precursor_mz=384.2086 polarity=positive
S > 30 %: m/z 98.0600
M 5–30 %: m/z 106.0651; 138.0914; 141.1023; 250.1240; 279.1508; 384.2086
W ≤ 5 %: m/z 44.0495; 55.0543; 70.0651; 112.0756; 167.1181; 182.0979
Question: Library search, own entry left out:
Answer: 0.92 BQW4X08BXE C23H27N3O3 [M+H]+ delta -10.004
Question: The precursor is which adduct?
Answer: [M+H]+
Question: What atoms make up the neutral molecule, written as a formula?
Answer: C22H26FN3O2
Question: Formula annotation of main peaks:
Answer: 279.1508 C15H20FN2O2+; 250.1240 C14H17FNO2+; 141.1023 C7H13N2O+; 138.0914 C8H12NO+; 112.0756 C6H10NO+; 106.0651 C7H8N+; 98.0600 C5H8NO+
Question: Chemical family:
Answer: Organoheterocyclic compounds > Azaspirodecane derivatives
Question: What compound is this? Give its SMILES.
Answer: O=C1NCN(c2ccccc2)C12CCN(CCCOc1ccc(F)cc1)CC2
Question: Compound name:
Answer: Spiramide
Question: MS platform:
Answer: Orbitrap ID-X
Question: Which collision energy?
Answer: NCE 30%
